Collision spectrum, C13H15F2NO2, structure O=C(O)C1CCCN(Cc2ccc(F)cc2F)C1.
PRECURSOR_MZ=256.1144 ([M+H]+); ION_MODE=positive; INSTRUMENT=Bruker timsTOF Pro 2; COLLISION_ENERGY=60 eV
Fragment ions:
strong (>30%): 127.036 [C7H5F2+]
medium (5-30%): 101.020 107.030
weak (<5%): 77.039 81.014
